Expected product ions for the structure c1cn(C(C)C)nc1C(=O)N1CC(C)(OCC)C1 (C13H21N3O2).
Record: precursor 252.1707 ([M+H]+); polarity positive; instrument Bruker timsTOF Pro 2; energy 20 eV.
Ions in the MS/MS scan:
"m/z","Abund [%]","assignment"
"95.025","9","C4H3N2O+"
"137.072","100","C7H9N2O+"
"206.129","4","C11H16N3O+"
"252.171","31","C13H22N3O2+"
Ion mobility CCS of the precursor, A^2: 161.4
